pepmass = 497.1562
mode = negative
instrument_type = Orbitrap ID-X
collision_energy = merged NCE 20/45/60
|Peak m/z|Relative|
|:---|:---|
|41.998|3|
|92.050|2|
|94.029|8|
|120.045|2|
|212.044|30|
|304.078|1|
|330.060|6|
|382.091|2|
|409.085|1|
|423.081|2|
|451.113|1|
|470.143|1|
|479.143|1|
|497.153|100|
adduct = [M-H]-
formula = C24H21F3N6O3
rdbe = 16
groups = amide, pyridine, pyrazole, trifluoromethyl
smiles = CCOCCn1cc(C(=O)Nc2ccc(-n3nc(-c4cccnc4)cc3C(F)(F)F)cn2)ccc1=O
